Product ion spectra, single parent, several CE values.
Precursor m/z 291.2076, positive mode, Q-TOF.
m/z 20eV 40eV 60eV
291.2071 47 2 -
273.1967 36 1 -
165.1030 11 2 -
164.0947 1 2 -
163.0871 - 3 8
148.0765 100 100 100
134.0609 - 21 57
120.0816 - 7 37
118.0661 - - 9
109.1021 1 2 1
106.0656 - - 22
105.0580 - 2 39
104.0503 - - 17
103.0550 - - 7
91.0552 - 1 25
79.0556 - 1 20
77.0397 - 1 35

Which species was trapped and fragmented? [M+H]+. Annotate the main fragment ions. 273.1967 C17H25N2O+, 165.1030 C9H13N2O+, 148.0765 C9H10NO+, 134.0609 C8H8NO+, 120.0816 C8H10N+, 106.0656 C7H8N+, 105.0580 C7H7N+, 104.0503 C7H6N+. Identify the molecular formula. C17H26N2O2. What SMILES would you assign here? CN(C)c1ccc(C(=O)NCC(C)(O)C2CCCC2)cc1.
